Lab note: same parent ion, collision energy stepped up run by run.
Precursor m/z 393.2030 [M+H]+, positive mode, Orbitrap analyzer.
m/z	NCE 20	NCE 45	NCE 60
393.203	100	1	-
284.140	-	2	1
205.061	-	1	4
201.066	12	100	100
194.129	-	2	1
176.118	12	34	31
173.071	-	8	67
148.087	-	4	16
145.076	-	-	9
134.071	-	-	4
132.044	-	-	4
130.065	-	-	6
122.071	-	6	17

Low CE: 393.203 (C21H25N6O2+) most intense. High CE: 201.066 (C11H9N2O2+) most intense.
FRAGMENTS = 201.066 C11H9N2O2+, 176.118 C10H14N3+, 173.071 C10H9N2O+, 148.087 C8H10N3+, 122.071 C6H8N3+
FORMULA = C21H24N6O2
SMILES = Cc1ccc(N2CCCC(NC(=O)c3ccc(-n4c(C)c[nH]c4=O)cc3)C2)nn1
NAME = 4-(5-methyl-2-oxo-2,3-dihydro-1H-imidazol-1-yl)-N-[1-(6-methylpyridazin-3-yl)piperidin-3-yl]benzamide
